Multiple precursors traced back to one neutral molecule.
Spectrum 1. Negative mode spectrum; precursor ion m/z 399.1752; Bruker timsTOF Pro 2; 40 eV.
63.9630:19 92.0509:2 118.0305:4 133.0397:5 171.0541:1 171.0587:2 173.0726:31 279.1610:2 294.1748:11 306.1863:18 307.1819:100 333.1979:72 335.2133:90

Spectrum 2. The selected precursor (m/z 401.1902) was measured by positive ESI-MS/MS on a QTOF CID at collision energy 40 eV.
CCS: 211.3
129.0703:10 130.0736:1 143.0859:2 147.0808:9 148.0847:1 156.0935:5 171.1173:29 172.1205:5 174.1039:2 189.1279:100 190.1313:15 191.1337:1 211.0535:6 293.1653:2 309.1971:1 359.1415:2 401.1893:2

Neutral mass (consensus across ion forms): 400.1825 from 399.1752 as [M-H]-; 400.1829 from 401.1902 as [M+H]+
{"formula": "C22H28N2O3S", "fragments": "from the [M+H]+ precursor, 211.0535 C9H11N2O2S+, 189.1279 C13H17O+, 171.1173 C13H15+, 147.0808 C10H11O+, 129.0703 C10H9+", "smiles": "CC(C)c1ccc(C(=O)Nc2ccc(N3CCCS3(=O)=O)cc2)c(C(C)C)c1"}
